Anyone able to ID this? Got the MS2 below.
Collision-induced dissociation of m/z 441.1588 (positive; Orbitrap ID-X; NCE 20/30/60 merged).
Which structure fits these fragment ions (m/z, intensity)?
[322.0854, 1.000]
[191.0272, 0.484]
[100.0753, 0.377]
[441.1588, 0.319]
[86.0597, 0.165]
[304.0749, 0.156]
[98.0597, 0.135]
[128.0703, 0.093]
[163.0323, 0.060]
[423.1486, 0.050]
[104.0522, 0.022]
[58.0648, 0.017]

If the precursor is [M+H]+, then M = 441.1588 - 1.0073 = 440.1515 Da.
Mass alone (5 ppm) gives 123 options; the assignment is C22H24N4O4S, error -0.7 ppm, RDBE 13.
Observed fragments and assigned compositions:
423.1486 C22H23N4O3S+, loss of water (H2O)
304.0749 C14H14N3O3S+, loss of C8H11NO
191.0272 C9H7N2OS+, loss of C13H18N2O3
163.0323 C8H7N2S+, loss of C14H18N2O4
100.0753 C5H10NO+, loss of C17H15N3O3S; methylene-morpholinium
98.0597 C5H8NO+, loss of C17H17N3O3S
86.0597 C4H8NO+, loss of C18H17N3O3S
Fragment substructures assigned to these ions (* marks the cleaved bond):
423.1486 *CCN(CC*)C(=O)c1cc(-c2cccs2)n(CC(=O)Nc2cc(C)ccc2OC)n1
304.0749 *C(=O)Cn1nc(C(=O)N2CCOCC2)cc1-c1cccs1
163.0323 *Cn1nc(*)cc1-c1cccs1
86.0597 *N1CCOCC1
Final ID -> COc1ccc(C)cc1NC(=O)Cn1nc(C(=O)N2CCOCC2)cc1-c1cccs1 | C22H24N4O4S
